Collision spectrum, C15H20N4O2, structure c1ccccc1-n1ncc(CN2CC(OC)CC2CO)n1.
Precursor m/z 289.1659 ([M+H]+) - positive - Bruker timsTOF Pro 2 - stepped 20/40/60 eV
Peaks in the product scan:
158.0721;100 [C9H8N3+] 103.0546;91 289.1669;68 [C15H21N4O2+] 77.0388;32 [C6H5+] 257.1400;4 [C14H17N4O+] 91.0419;4 102.0467;3 114.0920;3 [C6H12NO+] 271.1561;2 [C15H19N4O+] 131.0608;2 130.0866;2 [C6H12NO2+]
CCS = 169.3
